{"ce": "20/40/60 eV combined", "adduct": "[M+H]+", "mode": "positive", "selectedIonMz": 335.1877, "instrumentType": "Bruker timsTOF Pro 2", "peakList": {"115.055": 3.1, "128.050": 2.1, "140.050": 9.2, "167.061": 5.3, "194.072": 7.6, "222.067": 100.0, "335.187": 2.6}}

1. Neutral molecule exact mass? 334.1794
2. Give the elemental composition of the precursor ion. C20H23N4O+
3. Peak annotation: 222.067 C13H8N3O+, 194.072 C12H8N3+
4. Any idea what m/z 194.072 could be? C12H8N3+
5. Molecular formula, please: C20H22N4O
6. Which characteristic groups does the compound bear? amide; benzene ring; pyrazole; pyrimidine
7. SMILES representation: CC(C)N(C(=O)c1cnn2c(-c3ccccc3)ccnc12)C1CCC1
8. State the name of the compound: N-cyclobutyl-7-phenyl-N-(propan-2-yl)pyrazolo[1,5-a]pyrimidine-3-carboxamide
